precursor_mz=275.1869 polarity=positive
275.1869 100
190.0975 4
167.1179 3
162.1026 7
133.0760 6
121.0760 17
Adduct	[M+H]+
Formula	C15H22N4O
Precursor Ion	C15H23N4O+
Fragments	190.0975 C10H12N3O+, 167.1179 C9H15N2O+, 162.1026 C9H12N3+, 133.0760 C8H9N2+, 121.0760 C7H9N2+
Smiles	Nc1ccnc2c1CN(CC(=O)NCC1CCC1)CC2
Instrument	Orbitrap ID-X
Collision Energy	20% (normalized)
